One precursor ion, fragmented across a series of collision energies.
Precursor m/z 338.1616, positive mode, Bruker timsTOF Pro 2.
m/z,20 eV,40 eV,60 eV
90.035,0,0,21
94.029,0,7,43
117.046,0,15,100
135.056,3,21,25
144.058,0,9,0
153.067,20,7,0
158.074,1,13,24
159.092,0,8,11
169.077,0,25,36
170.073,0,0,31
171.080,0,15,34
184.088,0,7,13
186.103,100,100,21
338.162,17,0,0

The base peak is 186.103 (C11H12N3+) when the collision energy is low and 117.046 (C7H5N2+) when it is high.
{"adduct": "[M+H]+", "fragments": "186.103 C11H12N3+, 184.088 C11H10N3+, 170.073 C10H8N3+, 169.077 C11H9N2+, 159.092 C10H11N2+, 158.074 C9H8N3+, 153.067 C7H9N2O2+, 135.056 C7H7N2O+", "formula": "C18H19N5O2", "smiles": "CNC(=O)c1cc(OC2CCN(c3nccc(C)c3C#N)C2)ccn1"}
